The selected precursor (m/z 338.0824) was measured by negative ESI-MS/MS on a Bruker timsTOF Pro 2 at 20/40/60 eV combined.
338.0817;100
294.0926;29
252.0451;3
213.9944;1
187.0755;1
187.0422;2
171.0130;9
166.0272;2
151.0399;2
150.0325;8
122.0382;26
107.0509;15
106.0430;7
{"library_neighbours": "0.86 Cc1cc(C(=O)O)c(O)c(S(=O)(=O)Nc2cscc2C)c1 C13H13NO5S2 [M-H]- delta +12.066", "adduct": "[M-H]-", "formula": "C14H17N3O5S", "precursor_ion": "C14H16N3O5S-", "neutral_losses": "CO2 (carbon dioxide) to 294.0926", "smiles": "n1c(NS(=O)(=O)c2cc(C)cc(C(=O)O)c2O)ccn1C(C)C"}
